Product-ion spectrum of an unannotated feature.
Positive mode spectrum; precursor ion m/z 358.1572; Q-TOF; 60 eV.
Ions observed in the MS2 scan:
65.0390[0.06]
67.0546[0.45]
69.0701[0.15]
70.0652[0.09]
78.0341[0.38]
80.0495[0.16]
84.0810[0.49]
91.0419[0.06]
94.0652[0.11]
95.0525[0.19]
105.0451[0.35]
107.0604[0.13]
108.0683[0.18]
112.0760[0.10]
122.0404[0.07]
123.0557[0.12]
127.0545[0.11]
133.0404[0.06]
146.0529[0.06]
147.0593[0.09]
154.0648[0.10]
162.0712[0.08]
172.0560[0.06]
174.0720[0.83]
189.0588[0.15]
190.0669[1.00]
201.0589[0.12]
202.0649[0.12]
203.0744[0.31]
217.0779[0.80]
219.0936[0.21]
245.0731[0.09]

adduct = [M+H]+
formula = C19H20FN3O3
name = N-{[2-(4-fluorophenoxy)pyridin-4-yl]methyl}-7-oxoazepane-2-carboxamide
smiles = O=C1CCCCC(C(=O)NCc2ccnc(Oc3ccc(F)cc3)c2)N1
